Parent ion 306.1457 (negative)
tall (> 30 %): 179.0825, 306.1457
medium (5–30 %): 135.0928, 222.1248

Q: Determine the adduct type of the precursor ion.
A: [M-H]-
Q: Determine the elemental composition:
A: C15H21N3O4
Q: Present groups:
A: carboxylic acid, amide, morpholine, pyrazole
Q: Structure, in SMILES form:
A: O=C(O)CC1CN(C(=O)c2ccn(C3CCCC3)n2)CCO1
Q: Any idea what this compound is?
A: 2-[4-(1-cyclopentyl-1H-pyrazole-3-carbonyl)morpholin-2-yl]acetic acid
Q: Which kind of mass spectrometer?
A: Bruker timsTOF Pro 2
Q: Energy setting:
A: 20 eV
Q: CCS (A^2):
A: 172.2
